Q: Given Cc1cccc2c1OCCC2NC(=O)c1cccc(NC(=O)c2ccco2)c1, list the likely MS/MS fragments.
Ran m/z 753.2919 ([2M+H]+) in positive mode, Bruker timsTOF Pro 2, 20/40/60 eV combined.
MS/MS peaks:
- [147.081,100] [C10H11O+]
- [377.150,61] [C22H21N2O4+]
- [231.077,46] [C12H11N2O3+]
- [214.050,22] [C12H8NO3+]
- [119.087,3] [C9H11+]
- [232.076,2] [C16H10NO+]
CCS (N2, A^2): 282.2
